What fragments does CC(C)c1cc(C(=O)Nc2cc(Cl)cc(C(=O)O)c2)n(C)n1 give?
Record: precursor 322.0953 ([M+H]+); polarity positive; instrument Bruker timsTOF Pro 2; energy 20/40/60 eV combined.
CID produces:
322.096 <100%> C15H17ClN3O3+
306.078 <3%>
304.085 <7%> C15H15ClN3O2+
280.049 <8%> C12H11ClN3O3+
262.038 <9%> C12H9ClN3O2+
197.996 <4%> C8H5ClNO3+
170.001 <9%> C7H5ClNO2+
151.087 <24%> C8H11N2O+
125.108 <10%> C7H13N2+
123.995 <3%> C6H3ClN+
109.040 <22%> C5H5N2O+
99.000 <6%>
83.060 <29%> C4H7N2+
CCS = 183.5
